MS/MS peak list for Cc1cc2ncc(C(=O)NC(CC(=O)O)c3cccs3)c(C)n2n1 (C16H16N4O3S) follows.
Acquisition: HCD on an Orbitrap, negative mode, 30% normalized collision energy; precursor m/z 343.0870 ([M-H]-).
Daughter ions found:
strong (>30%): 41.998 189.078
medium (5-30%): 146.072 153.001 343.087
weak (<5%): 109.011 299.097
